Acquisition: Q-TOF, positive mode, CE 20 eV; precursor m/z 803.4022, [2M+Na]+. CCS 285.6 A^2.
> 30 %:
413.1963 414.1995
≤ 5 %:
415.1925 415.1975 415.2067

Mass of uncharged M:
390.2056
Formula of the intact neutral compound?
C23H26N4O2
What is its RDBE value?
13
